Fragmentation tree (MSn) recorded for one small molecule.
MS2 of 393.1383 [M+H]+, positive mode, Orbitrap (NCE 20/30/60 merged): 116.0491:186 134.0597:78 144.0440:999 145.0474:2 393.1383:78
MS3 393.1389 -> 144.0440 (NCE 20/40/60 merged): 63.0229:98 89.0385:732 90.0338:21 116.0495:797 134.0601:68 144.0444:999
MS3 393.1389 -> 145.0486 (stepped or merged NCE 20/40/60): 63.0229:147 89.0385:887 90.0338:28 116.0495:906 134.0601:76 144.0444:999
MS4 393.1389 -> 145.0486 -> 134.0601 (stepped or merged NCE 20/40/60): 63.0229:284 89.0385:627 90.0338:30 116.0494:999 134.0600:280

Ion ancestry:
C21H21N4O2S+ -(C12H15N3OS)-> C9H6NO+
formula	C21H20N4O2S
smiles	O=C(c1cc2ccccn2c1)N1CCCC(Cc2nc(-c3ccsc3)no2)C1
